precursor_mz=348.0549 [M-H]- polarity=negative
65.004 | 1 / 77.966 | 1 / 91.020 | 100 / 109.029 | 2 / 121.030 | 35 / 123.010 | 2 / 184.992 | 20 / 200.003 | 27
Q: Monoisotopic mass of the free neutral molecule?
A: 349.0620
Q: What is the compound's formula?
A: C16H15NO6S
Q: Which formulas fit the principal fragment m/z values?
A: 200.003 C7H6NO4S-, 184.992 C7H5O4S-, 121.030 C7H5O2-, 91.020 C6H3O-
Q: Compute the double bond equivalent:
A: 10
Q: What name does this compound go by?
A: (2R)-2-(1,3-dioxaindane-4-sulfonamido)-3-phenylpropanoic acid
Q: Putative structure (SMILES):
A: O=C(O)C(Cc1ccccc1)NS(=O)(=O)c1cccc2c1OCO2
Q: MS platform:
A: Bruker timsTOF Pro 2
Q: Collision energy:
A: 40 eV
Q: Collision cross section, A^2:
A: 174.3
